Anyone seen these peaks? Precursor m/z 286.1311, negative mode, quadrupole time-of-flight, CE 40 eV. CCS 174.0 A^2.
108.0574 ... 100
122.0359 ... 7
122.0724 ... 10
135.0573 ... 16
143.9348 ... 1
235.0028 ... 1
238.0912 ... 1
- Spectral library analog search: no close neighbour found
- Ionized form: [M-H]-
- Formulas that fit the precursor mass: C14H17N5O2 (+0.5 ppm), C11H21ClF3N3 (+2.7 ppm), C9H17F4N5O (+5.1 ppm), C13H22ClN3O2 (-5.8 ppm), C10H23ClFN3O3 (-9.8 ppm); 20 CHNOPSFCl formulas within 10 ppm
- Proposed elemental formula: C14H17N5O2
- Degrees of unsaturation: 9
- In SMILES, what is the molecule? Cc1cnccc1C(=O)NCC1CCOC1c1ncn[nH]1
